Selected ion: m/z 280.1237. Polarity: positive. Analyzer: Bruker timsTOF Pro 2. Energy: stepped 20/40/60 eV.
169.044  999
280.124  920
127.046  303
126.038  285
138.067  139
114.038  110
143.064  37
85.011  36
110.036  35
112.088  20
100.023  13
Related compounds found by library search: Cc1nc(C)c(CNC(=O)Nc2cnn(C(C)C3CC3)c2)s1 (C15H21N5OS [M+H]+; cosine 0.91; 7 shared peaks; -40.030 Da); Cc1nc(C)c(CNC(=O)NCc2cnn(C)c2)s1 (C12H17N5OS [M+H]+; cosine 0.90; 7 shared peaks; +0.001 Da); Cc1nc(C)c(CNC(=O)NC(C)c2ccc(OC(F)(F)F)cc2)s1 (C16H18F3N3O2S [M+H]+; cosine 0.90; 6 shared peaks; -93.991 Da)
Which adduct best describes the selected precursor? [M+H]+
Possible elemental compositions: C13H23Cl2NO (+2.7 ppm), C11H22ClN3OS (-2.8 ppm), C6H16F3N5O4 (+3.5 ppm), C12H17N5OS (+3.7 ppm); 22 CHNOPSFCl formulas within 10 ppm
What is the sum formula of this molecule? C12H17N5OS
Which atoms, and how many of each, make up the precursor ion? C12H18N5OS+
Exercise: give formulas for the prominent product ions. 169.044 C7H9N2OS+, 127.046 C6H9NS+, 126.038 C6H8NS+
Rings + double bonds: 7
Record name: 1-[(2,4-dimethyl-1,3-thiazol-5-yl)methyl]-3-(1-ethyl-1H-pyrazol-4-yl)urea
Identify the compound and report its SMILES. CCn1cc(NC(=O)NCc2sc(C)nc2C)cn1
